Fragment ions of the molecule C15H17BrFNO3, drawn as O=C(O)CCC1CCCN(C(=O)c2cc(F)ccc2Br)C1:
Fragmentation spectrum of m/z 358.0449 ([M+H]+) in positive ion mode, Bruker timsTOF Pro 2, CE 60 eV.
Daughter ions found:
172.940 : 100
200.939 : 96
94.022 : 13
112.033 : 5
Collision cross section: 165.4
